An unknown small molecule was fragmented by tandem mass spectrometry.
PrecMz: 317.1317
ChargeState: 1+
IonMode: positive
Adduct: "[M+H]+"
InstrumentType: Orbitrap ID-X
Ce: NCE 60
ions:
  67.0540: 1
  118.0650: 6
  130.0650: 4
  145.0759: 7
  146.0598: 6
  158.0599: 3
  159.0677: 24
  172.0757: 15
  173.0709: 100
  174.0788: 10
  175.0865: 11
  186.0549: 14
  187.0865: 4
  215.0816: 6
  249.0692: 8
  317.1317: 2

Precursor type [M+H]+; M(neutral) = 317.1317 - 1.0073 = 316.1244 Da.
Mass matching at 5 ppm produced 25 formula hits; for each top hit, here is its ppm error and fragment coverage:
C17H20N2O2S -0.4 ppm, 100%
C8H22FN6O2PS -0.7 ppm, 97%
C9H22ClFN6OS -1.3 ppm, 73%
C10H17FN8OS +4.5 ppm, 90%
C12H15F3N6O -4.8 ppm, 88%
Most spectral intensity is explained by C17H20N2O2S; it sits at -0.4 ppm with RDBE 9.
Working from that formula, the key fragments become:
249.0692 C12H13N2O2S+, loss of C5H8
186.0549 C11H8NO2+, loss of C6H13NS
175.0865 C10H11N2O+, loss of C7H10OS
174.0788 C10H10N2O+, loss of C7H11OS
173.0709 C10H9N2O+, loss of C7H12OS
159.0677 C10H9NO+, loss of C7H12NOS
145.0759 C9H9N2+, loss of C8H12O2S
Record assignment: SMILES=O=C(CSC1CCCC1)NCc1ccnc(-c2ccco2)c1; formula=C17H20N2O2S
Closely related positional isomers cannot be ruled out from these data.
